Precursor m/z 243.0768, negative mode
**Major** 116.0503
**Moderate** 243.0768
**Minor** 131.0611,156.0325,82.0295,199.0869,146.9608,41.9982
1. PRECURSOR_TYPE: [M-H]-
2. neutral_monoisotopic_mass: 244.0848
3. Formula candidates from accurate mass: C10H16ClF3O (-0.4 ppm), C8H13ClN6O (+0.6 ppm), C7H13N6O2P (+1.3 ppm), C8H12F4N2O2 (+2.4 ppm), C13H12N2O3 (-2.9 ppm); 9 CHNOPSFCl formulas within 5 ppm
4. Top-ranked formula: C13H12N2O3
5. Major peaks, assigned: 156.0325 C9H4N2O-, 131.0611 C8H7N2-, 116.0503 C8H6N-
6. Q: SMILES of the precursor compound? N#Cc1cccc(CN2C(=O)CCC2C(=O)O)c1
7. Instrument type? Orbitrap ID-X
8. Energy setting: 30% (normalized)
